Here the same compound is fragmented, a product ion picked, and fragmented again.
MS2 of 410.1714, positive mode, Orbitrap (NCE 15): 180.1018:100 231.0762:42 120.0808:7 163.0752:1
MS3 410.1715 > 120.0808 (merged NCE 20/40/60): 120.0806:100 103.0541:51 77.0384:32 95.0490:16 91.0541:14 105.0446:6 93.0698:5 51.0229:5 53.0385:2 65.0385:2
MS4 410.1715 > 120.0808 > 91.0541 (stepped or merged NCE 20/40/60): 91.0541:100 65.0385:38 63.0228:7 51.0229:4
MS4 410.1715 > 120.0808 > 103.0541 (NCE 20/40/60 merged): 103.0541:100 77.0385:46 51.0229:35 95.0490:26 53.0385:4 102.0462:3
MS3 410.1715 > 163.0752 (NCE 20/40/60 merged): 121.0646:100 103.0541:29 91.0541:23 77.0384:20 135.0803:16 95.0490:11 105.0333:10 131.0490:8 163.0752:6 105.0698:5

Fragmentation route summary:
C22H24N3O5+ -(C14H14N2O5)-> C8H10N+ -(CH3N)-> C7H7+
C22H24N3O5+ -(C14H14N2O5)-> C8H10N+ -(H3N)-> C8H7+
C22H24N3O5+ -(C12H13N3O3)-> C10H11O2+
1. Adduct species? [M+H]+
2. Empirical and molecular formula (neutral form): C22H23N3O5
3. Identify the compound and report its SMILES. COC(=O)C(Cc1ccccc1)NC(=O)CCC1NC(=O)c2ccccc2NC1=O
